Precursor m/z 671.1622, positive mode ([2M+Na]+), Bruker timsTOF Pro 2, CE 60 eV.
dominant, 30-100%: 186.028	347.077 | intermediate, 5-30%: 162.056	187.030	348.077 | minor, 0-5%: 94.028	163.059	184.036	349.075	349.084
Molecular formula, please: C16H12N4O4. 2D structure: Cc1oc(-c2ccco2)nc1Cn1c(-c2ccccn2)noc1=O.
